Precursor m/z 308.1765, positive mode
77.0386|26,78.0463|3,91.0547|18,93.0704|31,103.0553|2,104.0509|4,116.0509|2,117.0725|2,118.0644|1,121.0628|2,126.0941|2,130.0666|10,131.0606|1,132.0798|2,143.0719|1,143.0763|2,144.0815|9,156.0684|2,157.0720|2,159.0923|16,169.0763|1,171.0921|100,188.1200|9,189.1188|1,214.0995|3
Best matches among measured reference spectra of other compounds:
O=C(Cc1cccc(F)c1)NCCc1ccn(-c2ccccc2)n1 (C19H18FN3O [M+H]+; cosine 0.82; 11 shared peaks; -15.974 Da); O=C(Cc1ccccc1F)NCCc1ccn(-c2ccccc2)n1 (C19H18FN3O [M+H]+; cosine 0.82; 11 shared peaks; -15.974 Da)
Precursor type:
[M+H-NH3]+
Which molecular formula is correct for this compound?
C19H24N4O
Formula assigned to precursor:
C19H22N3O+
Top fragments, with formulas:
188.1200 C11H14N3+, 171.0921 C11H11N2+, 159.0923 C10H11N2+, 144.0815 C10H10N+, 130.0666 C9H8N+, 93.0704 C7H9+, 91.0547 C7H7+, 77.0386 C6H5+
In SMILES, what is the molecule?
c1cccc(-n2nccc2CCNC(=O)C2CC3CC(N)C3C2)c1
Instrument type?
Bruker timsTOF Pro 2
Energy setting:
40 eV
Collision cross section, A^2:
171.7
